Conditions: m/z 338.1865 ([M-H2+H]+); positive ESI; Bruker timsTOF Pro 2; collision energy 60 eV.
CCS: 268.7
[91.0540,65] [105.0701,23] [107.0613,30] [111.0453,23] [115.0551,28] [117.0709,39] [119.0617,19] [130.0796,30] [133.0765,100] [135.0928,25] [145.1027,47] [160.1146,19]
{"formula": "C20H25N3O2", "precursor_ion": "C20H24N3O2+", "fragments": "145.1027 C11H13+, 133.0765 C8H9N2+, 91.0540 C7H7+", "smiles": "CC1(C)CN(C(=O)C2CCCOC2c2ncc[nH]2)Cc2ccccc21"}
